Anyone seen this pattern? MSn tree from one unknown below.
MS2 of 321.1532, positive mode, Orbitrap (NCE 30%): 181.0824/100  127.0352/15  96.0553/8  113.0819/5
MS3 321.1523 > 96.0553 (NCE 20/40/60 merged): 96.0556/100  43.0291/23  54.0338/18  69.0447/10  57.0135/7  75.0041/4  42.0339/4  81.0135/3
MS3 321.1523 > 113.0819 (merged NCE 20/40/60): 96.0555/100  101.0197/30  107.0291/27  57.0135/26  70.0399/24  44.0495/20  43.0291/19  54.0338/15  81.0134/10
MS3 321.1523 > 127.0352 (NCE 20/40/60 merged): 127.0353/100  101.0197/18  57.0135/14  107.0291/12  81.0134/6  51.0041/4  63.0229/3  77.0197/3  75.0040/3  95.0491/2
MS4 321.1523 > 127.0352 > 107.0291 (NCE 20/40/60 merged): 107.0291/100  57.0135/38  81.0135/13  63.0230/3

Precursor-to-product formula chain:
C16H19F2N4O+ -(C12H13F2NO)-> C4H6N3+
C16H19F2N4O+ -(C12H10F2O)-> C4H9N4+
C16H19F2N4O+ -(C9H14N4O)-> C7H5F2+ -(FH)-> C7H4F+
Selected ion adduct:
[M+H]+
Which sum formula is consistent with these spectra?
C16H18F2N4O
Predicted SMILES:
CC(NC(=O)C1(c2ccc(F)cc2F)CCCC1)c1ncn[nH]1
